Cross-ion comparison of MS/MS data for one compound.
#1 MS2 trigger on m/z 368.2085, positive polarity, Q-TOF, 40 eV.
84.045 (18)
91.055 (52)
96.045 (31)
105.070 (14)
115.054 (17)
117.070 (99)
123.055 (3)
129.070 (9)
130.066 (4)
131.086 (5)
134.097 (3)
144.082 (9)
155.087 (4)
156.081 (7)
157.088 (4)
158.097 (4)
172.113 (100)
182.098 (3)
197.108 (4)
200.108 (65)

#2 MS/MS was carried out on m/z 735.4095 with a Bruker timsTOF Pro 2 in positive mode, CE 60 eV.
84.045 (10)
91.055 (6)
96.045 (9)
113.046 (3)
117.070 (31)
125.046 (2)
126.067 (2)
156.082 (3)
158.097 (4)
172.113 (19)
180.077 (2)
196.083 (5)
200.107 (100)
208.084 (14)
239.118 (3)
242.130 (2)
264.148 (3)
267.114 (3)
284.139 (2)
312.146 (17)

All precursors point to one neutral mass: 367.2012 from 368.2085 as [M+H]+, 367.2011 from 735.4095 as [2M+H]+.
1. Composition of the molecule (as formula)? C20H25N5O2
2. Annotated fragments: from the [2M+H]+ precursor, 312.146 C16H18N5O2+, 208.084 C8H10N5O2+, 200.107 C13H14NO+, 172.113 C12H14N+, 117.070 C9H9+
3. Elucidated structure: CC(C)(C)n1cc(C(=O)NC2CC(=O)N(C3CC3c3ccccc3)C2)nn1
